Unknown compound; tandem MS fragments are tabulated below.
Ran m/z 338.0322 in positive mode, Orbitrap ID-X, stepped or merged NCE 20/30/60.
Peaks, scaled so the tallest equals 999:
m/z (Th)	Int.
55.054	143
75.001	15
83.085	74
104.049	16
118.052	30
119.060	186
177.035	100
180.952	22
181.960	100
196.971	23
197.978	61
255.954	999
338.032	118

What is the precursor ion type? [M+H]+
Neutral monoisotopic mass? 337.0248
Molecular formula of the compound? C14H16BrN3S
What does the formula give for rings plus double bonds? 8
Molecular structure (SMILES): S=c1[nH]nc(-c2ccccc2Br)n1C1CCCCC1
